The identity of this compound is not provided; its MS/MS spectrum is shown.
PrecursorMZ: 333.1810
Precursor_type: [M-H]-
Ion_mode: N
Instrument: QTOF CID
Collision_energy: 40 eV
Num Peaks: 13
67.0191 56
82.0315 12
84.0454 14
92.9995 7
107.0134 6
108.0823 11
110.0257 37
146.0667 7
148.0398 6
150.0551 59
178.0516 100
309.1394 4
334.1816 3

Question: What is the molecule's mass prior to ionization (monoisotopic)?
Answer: 334.1893
Question: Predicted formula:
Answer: C18H26N2O4
Question: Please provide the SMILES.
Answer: CCOC1CC(NC(=O)CCCNC(=O)c2ccco2)C12CCC2
Question: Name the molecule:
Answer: N-{3-ethoxyspiro[3.3]heptan-1-yl}-4-[(furan-2-yl)formamido]butanamide
